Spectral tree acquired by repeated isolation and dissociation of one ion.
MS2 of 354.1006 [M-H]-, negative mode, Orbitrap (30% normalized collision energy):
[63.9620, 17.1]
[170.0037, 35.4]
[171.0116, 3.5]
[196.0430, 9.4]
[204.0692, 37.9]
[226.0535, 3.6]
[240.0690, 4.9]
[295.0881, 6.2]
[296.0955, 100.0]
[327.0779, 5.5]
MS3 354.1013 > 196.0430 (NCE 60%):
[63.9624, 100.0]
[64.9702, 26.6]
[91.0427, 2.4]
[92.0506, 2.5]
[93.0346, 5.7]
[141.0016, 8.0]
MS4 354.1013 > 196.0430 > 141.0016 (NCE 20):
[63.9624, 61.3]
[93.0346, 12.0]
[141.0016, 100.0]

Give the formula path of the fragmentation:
C16H20NO6S- -(C7H10O4)-> C9H10NO2S- -(C3H5N)-> C6H5O2S-
What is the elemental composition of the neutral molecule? C16H21NO6S. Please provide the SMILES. c1(S(=O)(=O)N(CC2CCOC2)C2CC2)ccc(C(=O)O)cc1OC.
